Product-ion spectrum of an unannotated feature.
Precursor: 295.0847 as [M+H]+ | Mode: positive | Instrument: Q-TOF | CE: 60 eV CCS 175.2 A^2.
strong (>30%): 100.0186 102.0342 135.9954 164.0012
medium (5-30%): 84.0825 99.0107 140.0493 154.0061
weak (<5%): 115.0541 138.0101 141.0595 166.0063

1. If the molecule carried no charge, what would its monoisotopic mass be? 294.0771
2. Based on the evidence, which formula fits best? C14H15ClN2O3
3. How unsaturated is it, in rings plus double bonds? 8
4. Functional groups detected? amide; nitrile; benzene ring; aryl chloride
5. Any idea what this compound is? 2-(3-chloro-4-cyanophenoxy)-N-[(oxolan-2-yl)methyl]acetamide
6. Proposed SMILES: N#Cc1ccc(OCC(=O)NCC2CCCO2)cc1Cl
